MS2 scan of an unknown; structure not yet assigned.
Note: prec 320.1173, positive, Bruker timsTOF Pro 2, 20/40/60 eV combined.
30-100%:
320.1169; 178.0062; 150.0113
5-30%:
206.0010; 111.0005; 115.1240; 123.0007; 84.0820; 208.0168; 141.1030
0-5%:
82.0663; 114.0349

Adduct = [M+H]+
Neutral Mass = 319.1088
Precursor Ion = C16H19ClN3O2+
Formula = C16H18ClN3O2
Rdbe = 9
Smiles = CNCC1CCN(C(=O)c2conc2-c2ccc(Cl)cc2)C1
